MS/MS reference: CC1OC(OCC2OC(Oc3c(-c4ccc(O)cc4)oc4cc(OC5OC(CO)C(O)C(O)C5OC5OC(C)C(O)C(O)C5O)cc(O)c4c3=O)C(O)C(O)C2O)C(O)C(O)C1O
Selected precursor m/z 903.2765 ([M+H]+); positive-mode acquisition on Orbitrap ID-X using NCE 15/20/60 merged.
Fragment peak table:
mass/charge | I(rel)
611.1599 | 53
595.1667 | 40
449.1078 | 498
293.1232 | 30
287.0555 | 1000
165.0184 | 21
153.0175 | 30
147.0649 | 27
129.0543 | 55
85.0280 | 68
71.0488 | 69
